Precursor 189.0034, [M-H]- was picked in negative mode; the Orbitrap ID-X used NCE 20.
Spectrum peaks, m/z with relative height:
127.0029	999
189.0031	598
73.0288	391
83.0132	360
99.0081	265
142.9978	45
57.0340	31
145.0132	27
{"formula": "C6H6O7", "fragments": "127.0029 C5H3O4-, 83.0132 C4H3O2-, 73.0288 C3H5O2-", "np_class": "Amino acids and Peptides; Small peptides; Aminoacids", "smiles": "O=C1CC(O)(C(=O)O)C(C(=O)O)O1", "name": "Garcinia lactone", "reported_from": "Garcinia gummi-gutta, Garcinia cowa, Garcinia hanburyi"}
